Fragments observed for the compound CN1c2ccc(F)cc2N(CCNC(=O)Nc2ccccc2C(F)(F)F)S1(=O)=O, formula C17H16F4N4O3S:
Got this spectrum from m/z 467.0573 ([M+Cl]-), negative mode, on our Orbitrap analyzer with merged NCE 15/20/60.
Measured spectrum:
strong (> 30 %):
201.013
medium (5–30 %):
160.037 / 431.081 / 135.036 / 185.990
weak (≤ 5 %):
467.055 / 122.028
